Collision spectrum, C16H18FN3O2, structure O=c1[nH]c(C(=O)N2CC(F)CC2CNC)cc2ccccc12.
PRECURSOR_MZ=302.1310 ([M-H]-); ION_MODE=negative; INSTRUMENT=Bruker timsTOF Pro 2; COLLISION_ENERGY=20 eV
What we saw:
{"mass": [144.046, 201.068, 282.126, 302.132], "intensity": [249, 257, 999, 117]}
Ion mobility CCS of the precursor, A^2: 169.3
